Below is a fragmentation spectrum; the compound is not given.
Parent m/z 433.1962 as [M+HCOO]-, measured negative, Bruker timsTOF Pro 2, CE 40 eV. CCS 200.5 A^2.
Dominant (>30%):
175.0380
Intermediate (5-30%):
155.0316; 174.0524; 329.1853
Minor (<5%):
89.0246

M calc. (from [M+HCOO]-): 433.1962 - 44.9982 = 388.1980 Da
80 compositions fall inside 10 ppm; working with C19H27F3N2O3 (+1.6 ppm; RDBE 6).
Given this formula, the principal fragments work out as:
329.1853 C17H24F3N2O-, loss of C3H4O4
175.0380 C8H6F3O-, loss of C12H22N2O4
174.0524 C8H7F3N-, loss of C12H21NO5
155.0316 C8H5F2O-, loss of C12H23FN2O4
Assign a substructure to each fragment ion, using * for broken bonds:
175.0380 *Oc1ccc(C(F)(F)F)cc1C
Answer: 2-[2-methyl-4-(trifluoromethyl)phenoxy]-N-{[4-(2-methylpropyl)morpholin-2-yl]methyl}acetamide; C19H27F3N2O3; Cc1cc(C(F)(F)F)ccc1OCC(=O)NCC1CN(CC(C)C)CCO1
